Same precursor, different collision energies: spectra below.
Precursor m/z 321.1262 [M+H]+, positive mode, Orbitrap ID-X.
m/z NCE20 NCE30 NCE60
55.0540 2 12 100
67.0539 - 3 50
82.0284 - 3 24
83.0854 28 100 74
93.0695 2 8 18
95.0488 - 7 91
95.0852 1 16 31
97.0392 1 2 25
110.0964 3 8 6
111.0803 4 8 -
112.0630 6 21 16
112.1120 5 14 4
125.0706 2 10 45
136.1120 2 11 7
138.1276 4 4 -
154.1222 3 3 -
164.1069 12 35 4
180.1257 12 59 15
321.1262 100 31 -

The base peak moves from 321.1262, C16H21N2O3S+, at the lowest energy to 55.0540, C4H7+, at the highest.
Neutral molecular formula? C16H20N2O3S. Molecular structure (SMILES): Cc1c(C2CCCCC2)noc1NS(=O)(=O)c1ccccc1.
